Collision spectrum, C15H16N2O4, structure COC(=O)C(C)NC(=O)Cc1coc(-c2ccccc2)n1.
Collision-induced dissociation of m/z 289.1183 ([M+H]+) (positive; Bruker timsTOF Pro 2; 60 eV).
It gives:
- 77.0388,221 (C6H5+)
- 102.0467,24
- 103.0546,999
- 105.0339,68
- 130.0656,89 (C9H8N+)
CCS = 166.2
